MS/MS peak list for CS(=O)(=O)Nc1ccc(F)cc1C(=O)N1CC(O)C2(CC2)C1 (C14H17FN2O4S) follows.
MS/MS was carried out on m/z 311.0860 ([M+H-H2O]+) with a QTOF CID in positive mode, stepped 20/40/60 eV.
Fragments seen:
{[80.051] 7; [94.066] 13; [96.082] 79; [106.054] 6; [109.033] 18; [110.016] 9; [110.041] 19; [116.060] 7; [122.041] 35; [123.049] 12; [137.028] 28; [138.035] 18; [150.036] 12; [152.052] 17; [216.013] 100}
